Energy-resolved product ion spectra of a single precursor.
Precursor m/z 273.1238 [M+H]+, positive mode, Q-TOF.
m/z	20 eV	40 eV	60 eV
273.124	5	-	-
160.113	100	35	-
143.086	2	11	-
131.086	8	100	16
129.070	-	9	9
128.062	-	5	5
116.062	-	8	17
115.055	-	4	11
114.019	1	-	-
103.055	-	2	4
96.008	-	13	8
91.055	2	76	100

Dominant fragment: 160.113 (C11H14N+) at low energy, 91.055 (C7H7+) at high energy.
For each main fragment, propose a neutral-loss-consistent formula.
160.113 C11H14N+; 143.086 C11H11+; 131.086 C10H11+; 116.062 C9H8+; 115.055 C9H7+; 96.008 C4H2NO2+; 91.055 C7H7+
Neutral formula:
C15H16N2O3
Identity:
2-[(2-phenylpyrrolidin-1-yl)methyl]-1,3-oxazole-4-carboxylic acid
Structural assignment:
O=C(O)c1coc(CN2CCCC2c2ccccc2)n1
